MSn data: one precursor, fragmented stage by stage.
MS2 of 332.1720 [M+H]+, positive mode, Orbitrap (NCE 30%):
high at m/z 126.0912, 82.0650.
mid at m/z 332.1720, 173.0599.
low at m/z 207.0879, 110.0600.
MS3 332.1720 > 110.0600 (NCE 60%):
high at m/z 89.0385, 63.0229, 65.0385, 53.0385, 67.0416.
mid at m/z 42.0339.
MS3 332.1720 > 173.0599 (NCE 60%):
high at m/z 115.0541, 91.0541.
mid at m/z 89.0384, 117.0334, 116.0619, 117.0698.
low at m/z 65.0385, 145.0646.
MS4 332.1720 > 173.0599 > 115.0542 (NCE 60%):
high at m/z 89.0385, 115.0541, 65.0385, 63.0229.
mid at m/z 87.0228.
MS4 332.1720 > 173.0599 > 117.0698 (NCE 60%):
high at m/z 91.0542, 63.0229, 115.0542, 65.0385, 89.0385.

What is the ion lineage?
C16H22N5O3+ -(C10H14N4O2)-> C6H8NO+
{"formula": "C16H21N5O3", "smiles": "Cn1c(=O)c2cc(NC(=O)CCC3CCNC3)cnc2n(C)c1=O"}
